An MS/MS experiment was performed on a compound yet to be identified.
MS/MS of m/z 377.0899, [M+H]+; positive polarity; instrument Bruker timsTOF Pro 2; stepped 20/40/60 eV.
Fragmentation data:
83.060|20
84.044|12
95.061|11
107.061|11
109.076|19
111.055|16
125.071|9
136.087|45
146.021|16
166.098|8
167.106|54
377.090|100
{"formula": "C14H15F3N4O3S", "name": "2-(1-methyl-1H-pyrazol-4-yl)-4-{[6-(trifluoromethyl)pyridin-3-yl]sulfonyl}morpholine", "smiles": "Cn1cc(C2CN(S(=O)(=O)c3ccc(C(F)(F)F)nc3)CCO2)cn1"}
